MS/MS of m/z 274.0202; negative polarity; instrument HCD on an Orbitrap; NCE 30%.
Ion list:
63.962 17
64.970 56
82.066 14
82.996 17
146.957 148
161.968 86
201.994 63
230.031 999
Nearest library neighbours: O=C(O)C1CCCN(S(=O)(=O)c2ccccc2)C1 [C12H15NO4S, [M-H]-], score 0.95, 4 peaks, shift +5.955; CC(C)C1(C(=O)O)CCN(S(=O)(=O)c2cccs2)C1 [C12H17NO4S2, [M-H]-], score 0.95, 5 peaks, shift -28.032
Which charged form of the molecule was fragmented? [M-H]-
Formulas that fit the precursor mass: C11H6FN5OS (-0.8 ppm), C10H13NO4S2 (-4.1 ppm), C7H15Cl2N3O2S (+4.6 ppm); 19 CHNOPSFCl formulas within 5 ppm
Predicted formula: C10H13NO4S2
Q: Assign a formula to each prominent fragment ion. 230.031 C9H12NO2S2-, 161.968 C4H4NO2S2-, 146.957 C4H3O2S2-
Parent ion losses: CO2 (carbon dioxide) to 230.031
Proposed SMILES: O=C(O)C1CCCN(S(=O)(=O)c2cccs2)C1
